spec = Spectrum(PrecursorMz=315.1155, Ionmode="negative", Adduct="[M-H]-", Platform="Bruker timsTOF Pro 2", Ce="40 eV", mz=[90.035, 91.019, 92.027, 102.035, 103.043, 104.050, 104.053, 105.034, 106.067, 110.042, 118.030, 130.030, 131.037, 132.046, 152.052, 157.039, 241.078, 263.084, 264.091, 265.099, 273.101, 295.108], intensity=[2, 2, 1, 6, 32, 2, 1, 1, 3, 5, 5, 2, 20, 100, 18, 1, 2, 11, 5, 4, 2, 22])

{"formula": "C17H17FN2O3", "smiles": "c1cc(COC)ccc1NC(=O)c1ccc(F)c(NC(C)=O)c1"}
